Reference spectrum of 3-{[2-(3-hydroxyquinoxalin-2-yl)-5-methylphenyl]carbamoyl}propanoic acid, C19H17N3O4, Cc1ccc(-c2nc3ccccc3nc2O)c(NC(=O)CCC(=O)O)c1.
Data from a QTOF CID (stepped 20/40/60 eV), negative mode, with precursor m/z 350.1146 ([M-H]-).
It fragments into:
dominant [above 30% of base peak]:
232.088 [C15H10N3-]; 250.099 [C15H12N3O-]
intermediate [5-30%]:
222.103 [C14H12N3-]; 231.079; 350.114 [C19H16N3O4-]
minor [below 5%]:
306.124 [C18H16N3O2-]; 332.103 [C19H14N3O3-]
CCS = 185.6
